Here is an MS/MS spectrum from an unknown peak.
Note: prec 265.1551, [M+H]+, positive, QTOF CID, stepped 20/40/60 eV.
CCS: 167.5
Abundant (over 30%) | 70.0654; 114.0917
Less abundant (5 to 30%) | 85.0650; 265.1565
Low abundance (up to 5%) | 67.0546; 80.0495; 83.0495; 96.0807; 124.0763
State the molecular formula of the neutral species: C14H20N2O3
Structure, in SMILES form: COc1cccc(NC(=O)CNCC2CCCO2)c1
Identified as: N-(3-methoxyphenyl)-2-{[(oxolan-2-yl)methyl]amino}acetamide
